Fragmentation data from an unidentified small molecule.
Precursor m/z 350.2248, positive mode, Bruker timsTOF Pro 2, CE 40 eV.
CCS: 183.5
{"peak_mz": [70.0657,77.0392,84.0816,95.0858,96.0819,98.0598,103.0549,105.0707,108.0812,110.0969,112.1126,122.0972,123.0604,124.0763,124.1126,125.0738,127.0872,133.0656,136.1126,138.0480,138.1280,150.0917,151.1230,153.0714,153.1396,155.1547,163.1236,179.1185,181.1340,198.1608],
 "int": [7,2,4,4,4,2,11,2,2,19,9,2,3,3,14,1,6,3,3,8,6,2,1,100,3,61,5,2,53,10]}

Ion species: [M+H]+. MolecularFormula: C19H28FN3O2. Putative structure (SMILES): COc1cccc(F)c1C(C)NC(=O)N1CCCC2CN(C)CCC21.
